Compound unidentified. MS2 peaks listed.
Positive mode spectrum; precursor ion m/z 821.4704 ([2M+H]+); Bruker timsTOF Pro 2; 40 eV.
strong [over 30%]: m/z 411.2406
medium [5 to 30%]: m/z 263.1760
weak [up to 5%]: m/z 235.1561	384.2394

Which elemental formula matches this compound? C23H30N4O3. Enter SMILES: Cc1ccc(OC(C)C(=O)N2CCN(C(=O)C3CCc4[nH]ncc4C3)CC2)c(C)c1. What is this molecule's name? 2-(2,4-dimethylphenoxy)-1-[4-(4,5,6,7-tetrahydro-1H-indazole-5-carbonyl)piperazin-1-yl]propan-1-one.
